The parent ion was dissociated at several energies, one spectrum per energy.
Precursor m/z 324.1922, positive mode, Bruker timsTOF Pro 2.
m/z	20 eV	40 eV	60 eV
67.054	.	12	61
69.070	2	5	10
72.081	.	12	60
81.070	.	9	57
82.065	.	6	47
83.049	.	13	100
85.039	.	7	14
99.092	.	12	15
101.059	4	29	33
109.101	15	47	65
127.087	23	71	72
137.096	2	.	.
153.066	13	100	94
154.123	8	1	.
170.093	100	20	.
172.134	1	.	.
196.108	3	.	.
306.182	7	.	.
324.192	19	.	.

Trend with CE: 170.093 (C7H12N3O2+) dominant early, 83.049 (C5H7O+) dominant late.
Ion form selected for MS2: [M+H]+. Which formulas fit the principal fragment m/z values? 170.093 C7H12N3O2+; 153.066 C7H9N2O2+; 127.087 C6H11N2O+; 109.101 C8H13+; 101.059 C5H9O2+; 99.092 C5H11N2+; 85.039 C3H5N2O+; 83.049 C5H7O+. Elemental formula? C16H25N3O4. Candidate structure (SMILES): CC(C)c1cc(NC(=O)NC(C)C2CC(C(=O)O)C2(C)C)no1.
